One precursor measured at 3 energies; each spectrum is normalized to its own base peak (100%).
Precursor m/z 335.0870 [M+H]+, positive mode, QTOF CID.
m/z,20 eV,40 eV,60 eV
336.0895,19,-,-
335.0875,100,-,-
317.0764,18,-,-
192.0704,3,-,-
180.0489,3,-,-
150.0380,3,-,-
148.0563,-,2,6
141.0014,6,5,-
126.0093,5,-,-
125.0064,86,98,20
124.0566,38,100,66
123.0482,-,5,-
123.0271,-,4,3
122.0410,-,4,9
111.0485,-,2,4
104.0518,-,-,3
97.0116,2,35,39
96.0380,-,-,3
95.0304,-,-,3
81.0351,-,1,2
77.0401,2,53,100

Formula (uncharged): C16H15FN2O3S. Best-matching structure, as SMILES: O=C1C(NS(=O)(=O)c2ccccc2)CCN1c1ccccc1F.
